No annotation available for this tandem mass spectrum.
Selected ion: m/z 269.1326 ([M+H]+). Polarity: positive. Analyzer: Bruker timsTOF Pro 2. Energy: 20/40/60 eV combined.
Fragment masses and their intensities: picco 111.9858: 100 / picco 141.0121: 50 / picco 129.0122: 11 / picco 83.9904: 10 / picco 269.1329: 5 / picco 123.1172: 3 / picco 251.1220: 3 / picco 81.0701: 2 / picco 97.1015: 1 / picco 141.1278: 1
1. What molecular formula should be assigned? C13H20N2O2S
2. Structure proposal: CC(C)(C)C1OCCC1CNC(=O)c1cscn1
